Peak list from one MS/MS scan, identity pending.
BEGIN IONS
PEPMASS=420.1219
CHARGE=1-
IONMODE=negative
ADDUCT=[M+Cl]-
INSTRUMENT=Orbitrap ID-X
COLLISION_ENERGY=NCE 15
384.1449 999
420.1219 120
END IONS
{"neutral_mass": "385.1539", "formula": "C22H19N5O2", "name": "Acumapimod", "smiles": "Cc1ccc(C(=O)NC2CC2)cc1-n1ncc(C(=O)c2cccc(C#N)c2)c1N"}
